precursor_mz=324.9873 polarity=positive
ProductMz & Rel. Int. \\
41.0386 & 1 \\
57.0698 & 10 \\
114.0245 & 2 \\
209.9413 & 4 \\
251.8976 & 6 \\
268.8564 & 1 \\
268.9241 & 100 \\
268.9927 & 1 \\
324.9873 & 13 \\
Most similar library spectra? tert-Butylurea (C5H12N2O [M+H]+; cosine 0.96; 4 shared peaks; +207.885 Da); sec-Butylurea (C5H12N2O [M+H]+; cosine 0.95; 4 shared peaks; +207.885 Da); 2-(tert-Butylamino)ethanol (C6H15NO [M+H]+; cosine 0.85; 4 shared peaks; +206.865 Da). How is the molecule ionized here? [M+H]+. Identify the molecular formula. C9H13IN2OS. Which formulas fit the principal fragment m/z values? 268.9241 C5H6IN2OS+, 251.8976 C5H3INOS+, 57.0698 C4H9+. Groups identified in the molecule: thioether; pyrimidine. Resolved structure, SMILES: CCCCSc1nc(=O)c(I)c(C)[nH]1. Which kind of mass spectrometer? Orbitrap ID-X. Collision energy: NCE 30%.
